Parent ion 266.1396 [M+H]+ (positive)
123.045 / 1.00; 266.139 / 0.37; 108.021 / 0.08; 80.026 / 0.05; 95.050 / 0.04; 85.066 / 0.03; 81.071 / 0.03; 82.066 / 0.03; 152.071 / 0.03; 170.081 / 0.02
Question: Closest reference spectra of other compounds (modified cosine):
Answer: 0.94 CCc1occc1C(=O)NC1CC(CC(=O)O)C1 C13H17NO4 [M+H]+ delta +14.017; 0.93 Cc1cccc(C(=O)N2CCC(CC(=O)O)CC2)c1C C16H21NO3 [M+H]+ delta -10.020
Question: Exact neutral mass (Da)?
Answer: 265.1314
Question: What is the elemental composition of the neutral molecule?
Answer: C14H19NO4
Question: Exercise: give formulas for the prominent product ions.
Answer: 123.045 C7H7O2+, 108.021 C6H4O2+, 95.050 C6H7O+, 85.066 C5H9O+, 81.071 C6H9+, 80.026 C5H4O+
Question: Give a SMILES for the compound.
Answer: CCc1occc1C(=O)N1CCC(CC(=O)O)CC1
Question: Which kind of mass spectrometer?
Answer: Bruker timsTOF Pro 2
Question: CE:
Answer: stepped 20/40/60 eV
Question: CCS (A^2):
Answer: 160.7
